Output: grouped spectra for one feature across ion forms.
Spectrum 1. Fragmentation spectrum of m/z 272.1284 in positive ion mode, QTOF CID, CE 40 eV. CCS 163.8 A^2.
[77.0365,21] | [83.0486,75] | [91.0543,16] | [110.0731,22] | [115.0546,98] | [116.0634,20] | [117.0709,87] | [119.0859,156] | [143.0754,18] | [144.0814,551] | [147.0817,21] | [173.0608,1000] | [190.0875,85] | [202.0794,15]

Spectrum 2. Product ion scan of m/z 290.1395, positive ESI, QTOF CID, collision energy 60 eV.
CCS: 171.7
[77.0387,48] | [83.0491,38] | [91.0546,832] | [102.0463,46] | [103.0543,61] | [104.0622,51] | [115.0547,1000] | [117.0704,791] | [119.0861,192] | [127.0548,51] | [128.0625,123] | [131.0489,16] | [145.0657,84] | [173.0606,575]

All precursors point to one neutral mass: 289.1317 from 272.1284 as [M+H-H2O]+, 289.1322 from 290.1395 as [M+H]+.
FORMULA: C16H19NO4
FRAGMENTS: from the [M+H-H2O]+ precursor, 173.0608 C11H9O2+; 144.0814 C10H10N+; 119.0859 C9H11+; 117.0709 C9H9+; 115.0546 C9H7+
SMILES: Cc1c(C(=O)NC2CC(O)C(O)C2)oc2c(C)cccc12
